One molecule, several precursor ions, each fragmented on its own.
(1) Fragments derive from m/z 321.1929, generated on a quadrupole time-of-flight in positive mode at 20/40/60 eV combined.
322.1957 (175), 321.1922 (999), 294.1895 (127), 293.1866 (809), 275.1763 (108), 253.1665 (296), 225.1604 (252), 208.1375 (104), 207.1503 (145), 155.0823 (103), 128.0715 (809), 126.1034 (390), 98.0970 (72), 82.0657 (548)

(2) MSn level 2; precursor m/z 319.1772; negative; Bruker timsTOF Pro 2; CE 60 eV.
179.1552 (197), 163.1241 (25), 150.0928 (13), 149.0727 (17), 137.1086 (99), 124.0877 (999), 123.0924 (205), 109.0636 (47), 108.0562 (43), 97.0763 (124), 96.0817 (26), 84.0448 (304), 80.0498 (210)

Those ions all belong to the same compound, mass 320.1856 from 321.1929 as [M+H]+, 320.1845 from 319.1772 as [M-H]-.
Composition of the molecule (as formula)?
C16H24N4O3
Fragment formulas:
from the [M-H]- precursor, 137.1086 C8H13N2-; 124.0877 C6H10N3-; 123.0924 C7H11N2-; 84.0448 C4H6NO-; 80.0498 C5H6N-
SMILES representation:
CC(C)(C)c1cn(C2CC(C(=O)O)CC2NC(=O)C2CC2)nn1
What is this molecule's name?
(3S,4R)-3-(4-tert-butyl-1H-1,2,3-triazol-1-yl)-4-cyclopropaneamidocyclopentane-1-carboxylic acid
